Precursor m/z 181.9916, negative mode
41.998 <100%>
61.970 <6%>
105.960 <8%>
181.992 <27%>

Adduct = [M-H]-
Formula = C7H5NO3S
Diagnostic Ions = 41.998 = cyanate
Class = Organoheterocyclic compounds / Benzothiazoles
Smiles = c1ccc2c(c1)C(=O)NS2(=O)=O
Name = saccharin
Instrument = Orbitrap ID-X
Collision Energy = NCE 45
